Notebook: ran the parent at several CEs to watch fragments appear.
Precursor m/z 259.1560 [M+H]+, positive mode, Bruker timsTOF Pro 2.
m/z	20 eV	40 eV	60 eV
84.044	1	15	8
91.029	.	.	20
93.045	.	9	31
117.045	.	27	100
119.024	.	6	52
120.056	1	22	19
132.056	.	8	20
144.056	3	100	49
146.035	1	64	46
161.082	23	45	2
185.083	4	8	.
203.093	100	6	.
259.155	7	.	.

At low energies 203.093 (C10H11N4O+) dominates the spectrum; 117.045 (C7H5N2+) does so at high energies.
fragments	203.093 C10H11N4O+, 161.082 C8H9N4+, 144.056 C8H6N3+, 132.056 C7H6N3+, 120.056 C6H6N3+, 117.045 C7H5N2+, 93.045 C5H5N2+, 91.029 C5H3N2+
formula	C14H18N4O
smiles	CC(C)(C)N1CC(Nc2ccc(C#N)nc2)CC1=O
